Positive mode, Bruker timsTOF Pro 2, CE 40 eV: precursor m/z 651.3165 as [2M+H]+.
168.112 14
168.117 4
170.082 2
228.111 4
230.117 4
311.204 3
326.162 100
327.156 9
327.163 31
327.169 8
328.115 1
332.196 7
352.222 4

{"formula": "C17H19N5O2", "fragments": "326.162 C17H20N5O2+, 228.111 C13H14N3O+, 168.112 C8H14N3O+", "rdbe": "11", "smiles": "CCc1nc(C2CCCN2C(=O)Cc2n[nH]c3ccccc23)no1"}
